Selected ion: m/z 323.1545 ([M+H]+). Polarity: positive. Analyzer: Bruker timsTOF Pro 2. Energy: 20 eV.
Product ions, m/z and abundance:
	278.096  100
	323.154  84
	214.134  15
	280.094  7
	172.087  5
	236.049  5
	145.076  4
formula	C15H22N4O2S
fragments	278.096 C13H16N3O2S+; 236.049 C10H10N3O2S+
smiles	CC(C)n1cnc(S(=O)(=O)Nc2ccccc2CN(C)C)c1
